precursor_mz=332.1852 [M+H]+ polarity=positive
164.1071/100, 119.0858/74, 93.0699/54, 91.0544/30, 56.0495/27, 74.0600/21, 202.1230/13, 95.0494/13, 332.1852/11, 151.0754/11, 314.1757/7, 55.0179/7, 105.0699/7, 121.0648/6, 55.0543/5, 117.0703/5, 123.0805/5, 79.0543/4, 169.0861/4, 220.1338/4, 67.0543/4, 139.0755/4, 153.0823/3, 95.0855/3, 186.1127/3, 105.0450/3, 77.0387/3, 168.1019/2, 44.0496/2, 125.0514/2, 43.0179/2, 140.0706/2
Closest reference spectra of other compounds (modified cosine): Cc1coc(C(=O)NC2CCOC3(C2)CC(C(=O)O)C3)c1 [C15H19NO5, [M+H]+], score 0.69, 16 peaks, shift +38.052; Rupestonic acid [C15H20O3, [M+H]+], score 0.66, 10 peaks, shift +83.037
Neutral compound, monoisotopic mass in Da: 331.1784
Candidate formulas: C9H23F2N7O4 (-0.1 ppm), C19H25NO4 (-1.3 ppm), C10H27FN5O4P (-1.6 ppm), C14H25F4NO3 (+2.6 ppm), C14H28F3NO2S (-4.1 ppm); 16 CHNOPSFCl formulas within 5 ppm
Which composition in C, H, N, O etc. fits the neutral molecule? C19H25NO4
Detected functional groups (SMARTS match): carboxylic acid; amide; benzene ring
Structure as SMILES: CCc1ccccc1CC(=O)NC1CCOC2(C1)CC(C(=O)O)C2
Instrument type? Orbitrap ID-X
CE: stepped or merged NCE 20/30/60
